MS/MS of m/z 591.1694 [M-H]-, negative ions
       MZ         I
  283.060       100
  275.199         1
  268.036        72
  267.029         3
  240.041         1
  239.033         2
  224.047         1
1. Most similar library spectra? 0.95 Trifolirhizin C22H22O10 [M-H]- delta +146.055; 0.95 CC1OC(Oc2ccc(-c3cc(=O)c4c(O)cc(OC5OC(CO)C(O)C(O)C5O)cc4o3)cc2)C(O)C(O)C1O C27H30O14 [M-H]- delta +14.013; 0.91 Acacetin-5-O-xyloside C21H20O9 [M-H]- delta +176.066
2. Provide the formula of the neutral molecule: C28H32O14
3. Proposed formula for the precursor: C28H31O14-
4. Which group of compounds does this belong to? Phenylpropanoids and polyketides > Isoflavonoids > Isoflavonoid O-glycosides
5. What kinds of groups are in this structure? phenol, alcohol, methoxy, glycoside, benzene ring
6. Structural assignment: COc1ccc(-c2coc3cc(OC4OC(COC5OC(C)C(O)C(O)C5O)C(O)C(O)C4O)cc(O)c3c2=O)cc1
7. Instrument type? Orbitrap ID-X
8. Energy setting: stepped or merged NCE 15/20/60
